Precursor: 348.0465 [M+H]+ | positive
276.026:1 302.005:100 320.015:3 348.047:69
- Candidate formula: C15H13N3O3S2
- Which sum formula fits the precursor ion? C15H14N3O3S2+
- Main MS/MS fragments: 302.005 C13H8N3O2S2+
- Which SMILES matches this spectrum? CCOC(=O)c1cnc(SC)nc1Sc1nc2ccccc2o1
- Instrument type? Orbitrap ID-X
- Energy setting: NCE 20
